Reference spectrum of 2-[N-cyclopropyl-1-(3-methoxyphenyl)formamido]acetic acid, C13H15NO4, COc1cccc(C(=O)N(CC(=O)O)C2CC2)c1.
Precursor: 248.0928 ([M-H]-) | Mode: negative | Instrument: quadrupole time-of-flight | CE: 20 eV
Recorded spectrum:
92.026=2% C6H4O-; 96.045=6% C5H6NO-; 107.051=28% C7H7O-; 119.051=3% C8H7O-; 121.066=5%; 149.061=39% C9H9O2-; 160.040=17% C9H6NO2-; 164.072=17% C9H10NO2-; 171.069=2% C11H9NO-; 177.092=10%; 186.091=7% C12H12NO-; 187.063=4% C11H9NO2-; 188.072=17% C11H10NO2-; 189.080=23% C11H11NO2-; 204.104=100% C12H14NO2-; 248.093=47% C13H14NO4-
Ion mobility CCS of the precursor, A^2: 155.7
